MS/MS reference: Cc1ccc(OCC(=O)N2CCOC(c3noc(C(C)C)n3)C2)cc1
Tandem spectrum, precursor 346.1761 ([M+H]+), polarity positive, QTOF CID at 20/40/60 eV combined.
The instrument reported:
77.039: 0.15
86.060: 0.24
91.055: 1.00
93.070: 0.26
98.060: 0.30
113.071: 0.36
121.065: 0.57
127.063: 0.19
128.082: 0.16
140.083: 0.26
198.124: 0.13
210.124: 0.70
234.113: 0.29
248.140: 0.24
276.135: 0.74
346.177: 0.72
